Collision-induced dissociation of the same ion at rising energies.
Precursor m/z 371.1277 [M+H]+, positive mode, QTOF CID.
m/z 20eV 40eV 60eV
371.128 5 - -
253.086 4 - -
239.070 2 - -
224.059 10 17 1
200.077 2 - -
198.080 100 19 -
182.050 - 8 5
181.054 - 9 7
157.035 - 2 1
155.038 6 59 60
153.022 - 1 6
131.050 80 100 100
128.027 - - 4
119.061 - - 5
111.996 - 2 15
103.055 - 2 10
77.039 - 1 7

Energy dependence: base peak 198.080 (C9H13ClN3+) at low CE -> 131.050 (C9H7O+) at high CE.
formula	C19H19ClN4O2
smiles	O=C(NCc1cc2ccccc2o1)N1CCN(c2ccc(Cl)cn2)CC1
name	N-[(1-benzofuran-2-yl)methyl]-4-(5-chloropyridin-2-yl)piperazine-1-carboxamide
